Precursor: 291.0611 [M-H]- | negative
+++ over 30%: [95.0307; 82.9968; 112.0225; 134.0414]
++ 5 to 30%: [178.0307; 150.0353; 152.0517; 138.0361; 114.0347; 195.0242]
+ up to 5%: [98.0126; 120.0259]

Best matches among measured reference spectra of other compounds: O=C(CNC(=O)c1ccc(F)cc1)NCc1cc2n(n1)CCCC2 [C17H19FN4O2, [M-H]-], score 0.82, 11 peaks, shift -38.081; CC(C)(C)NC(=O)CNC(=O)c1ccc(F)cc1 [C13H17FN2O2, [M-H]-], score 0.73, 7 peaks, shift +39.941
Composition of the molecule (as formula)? C14H13FN2O2S
Annotate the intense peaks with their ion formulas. 134.0414 C8H5FN-, 112.0225 C5H6NS-, 95.0307 C6H4F-
Annotation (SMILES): C(NC(=O)c1ccc(F)cc1)C(=O)NCc1cccs1
Instrument: Bruker timsTOF Pro 2
CE: 40 eV
CCS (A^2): 167.3
